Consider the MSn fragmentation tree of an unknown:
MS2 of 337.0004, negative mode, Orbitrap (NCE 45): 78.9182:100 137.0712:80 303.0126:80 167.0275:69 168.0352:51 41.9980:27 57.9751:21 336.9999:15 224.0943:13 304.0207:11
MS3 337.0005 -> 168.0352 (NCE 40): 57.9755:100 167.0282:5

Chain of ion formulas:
C14H14BrN2OS- -(C7H6Br)-> C7H8N2OS-
{"adduct": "[M-H]-", "formula": "C14H15BrN2OS", "smiles": "CCc1c(C)[nH]c(SCc2ccc(Br)cc2)nc1=O"}
